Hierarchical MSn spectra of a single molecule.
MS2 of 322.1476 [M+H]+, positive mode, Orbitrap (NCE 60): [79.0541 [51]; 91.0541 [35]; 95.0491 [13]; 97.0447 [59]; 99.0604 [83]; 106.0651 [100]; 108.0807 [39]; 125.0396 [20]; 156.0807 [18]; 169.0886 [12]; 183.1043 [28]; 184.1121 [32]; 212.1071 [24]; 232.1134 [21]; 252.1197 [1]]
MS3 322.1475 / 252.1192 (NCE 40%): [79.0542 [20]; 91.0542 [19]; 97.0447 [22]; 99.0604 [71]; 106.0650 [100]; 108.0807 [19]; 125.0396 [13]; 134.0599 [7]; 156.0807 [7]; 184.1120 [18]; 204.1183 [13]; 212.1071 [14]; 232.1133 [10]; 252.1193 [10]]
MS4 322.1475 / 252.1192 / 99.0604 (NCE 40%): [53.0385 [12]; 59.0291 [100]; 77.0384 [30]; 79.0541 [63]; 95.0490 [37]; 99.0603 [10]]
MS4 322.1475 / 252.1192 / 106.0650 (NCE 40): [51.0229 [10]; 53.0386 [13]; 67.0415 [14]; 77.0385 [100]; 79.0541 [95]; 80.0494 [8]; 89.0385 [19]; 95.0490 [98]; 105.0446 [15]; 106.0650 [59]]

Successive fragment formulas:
C15H18F2N5O+, minus CH2N4 gives C14H16F2NO+, minus C8H8FNO gives C6H8F+
C15H18F2N5O+, minus CH2N4 gives C14H16F2NO+, minus C7H8F2O gives C7H8N+
1. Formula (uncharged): C15H17F2N5O
2. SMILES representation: O=C(Nc1cccc(Cc2nn[nH]n2)c1)C1CCCC(F)(F)C1
